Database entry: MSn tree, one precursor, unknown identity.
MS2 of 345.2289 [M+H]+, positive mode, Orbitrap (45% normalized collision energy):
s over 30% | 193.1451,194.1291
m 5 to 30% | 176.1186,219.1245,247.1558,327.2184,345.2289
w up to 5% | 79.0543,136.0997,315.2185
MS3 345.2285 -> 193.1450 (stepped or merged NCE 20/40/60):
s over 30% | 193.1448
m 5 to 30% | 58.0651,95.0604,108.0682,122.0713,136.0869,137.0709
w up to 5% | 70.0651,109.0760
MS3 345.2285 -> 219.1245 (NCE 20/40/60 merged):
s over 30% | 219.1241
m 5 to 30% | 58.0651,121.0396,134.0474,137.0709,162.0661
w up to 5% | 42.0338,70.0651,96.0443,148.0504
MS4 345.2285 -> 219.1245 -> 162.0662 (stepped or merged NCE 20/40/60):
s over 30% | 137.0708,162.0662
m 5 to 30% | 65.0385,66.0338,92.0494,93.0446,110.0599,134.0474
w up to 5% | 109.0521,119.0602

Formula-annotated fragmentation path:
C19H29N4O2+ -(C9H12O2)-> C10H17N4+
C19H29N4O2+ -(C8H14O)-> C11H15N4O+ -(C3H7N)-> C8H8N3O+
{"formula": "C19H28N4O2", "smiles": "N1(c2ccnc(NC(=O)C3CC3C3CCOCC3)c2)CCN(C)CC1", "name": "rac-(1R,2S)-N-[4-(4-methylpiperazin-1-yl)pyridin-2-yl]-2-(oxan-4-yl)cyclopropane-1-carboxamide"}
